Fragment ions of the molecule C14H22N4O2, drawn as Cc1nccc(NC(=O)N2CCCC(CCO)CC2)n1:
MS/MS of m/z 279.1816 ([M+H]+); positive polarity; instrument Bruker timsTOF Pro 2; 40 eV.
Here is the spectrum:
Mass | Relative
----- | -----
152.1076 | 9
144.1392 | 12
140.1076 | 3
136.0512 | 100
126.1285 | 2
124.1128 | 7
114.0921 | 3
111.0561 | 7
110.0978 | 6
110.0721 | 3
109.1020 | 11
107.0865 | 4
98.0972 | 3
96.0818 | 7
95.0862 | 2
95.0247 | 3
84.0817 | 4
81.0709 | 9
79.0548 | 3
70.0662 | 3
CCS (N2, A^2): 170.7
